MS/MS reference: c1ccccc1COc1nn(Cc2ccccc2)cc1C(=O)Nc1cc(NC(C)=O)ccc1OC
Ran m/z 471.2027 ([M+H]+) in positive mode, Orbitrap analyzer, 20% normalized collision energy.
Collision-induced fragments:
91.0542 (348), 123.0188 (200), 181.1006 (46), 201.0658 (999), 219.0764 (86), 265.1333 (179), 271.1437 (70), 291.1128 (229), 297.1237 (74), 309.1233 (428), 453.1908 (36), 471.2010 (93)
